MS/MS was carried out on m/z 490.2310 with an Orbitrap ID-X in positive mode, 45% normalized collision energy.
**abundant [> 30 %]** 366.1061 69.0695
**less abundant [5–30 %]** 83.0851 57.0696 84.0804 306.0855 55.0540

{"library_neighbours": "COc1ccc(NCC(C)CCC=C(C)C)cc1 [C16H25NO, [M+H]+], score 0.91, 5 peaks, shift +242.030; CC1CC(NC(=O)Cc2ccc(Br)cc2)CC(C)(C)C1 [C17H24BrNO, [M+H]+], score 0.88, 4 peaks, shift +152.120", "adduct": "[M+H]+", "candidate_formulas": "C26H30F3N3O3 (-0.4 ppm), C17H33F2N5O9 (-1.9 ppm), C26H33ClF5N (+3.2 ppm), C25H36N3O3PS (+4.5 ppm); 99 CHNOPSFCl formulas within 5 ppm", "formula": "C26H30F3N3O3", "smiles": "CC1CC(n2c(Nc3ccc(OC(F)(F)F)cc3)nc3cc(CCC(=O)O)ccc32)CC(C)(C)C1"}
